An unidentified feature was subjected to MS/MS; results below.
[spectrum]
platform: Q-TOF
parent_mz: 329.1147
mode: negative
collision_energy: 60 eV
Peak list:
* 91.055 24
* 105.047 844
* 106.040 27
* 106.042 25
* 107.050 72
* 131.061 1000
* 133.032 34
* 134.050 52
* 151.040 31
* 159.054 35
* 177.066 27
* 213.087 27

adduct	[M-H]-
formula	C17H18N2O5
name	6-{[4-(2-oxo-1,3-oxazolidin-3-yl)phenyl]carbamoyl}cyclohex-3-ene-1-carboxylic acid
smiles	O=C(O)C1CC=CCC1C(=O)Nc1ccc(N2CCOC2=O)cc1
